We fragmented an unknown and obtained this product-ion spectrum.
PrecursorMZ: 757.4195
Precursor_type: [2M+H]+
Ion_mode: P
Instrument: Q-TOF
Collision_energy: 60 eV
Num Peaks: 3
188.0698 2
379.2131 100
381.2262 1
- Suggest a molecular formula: C22H26N4O2
- Canonical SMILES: O=C(NCc1ccnc(N2CCCCC2)c1)c1cccc(N2CCCC2=O)c1
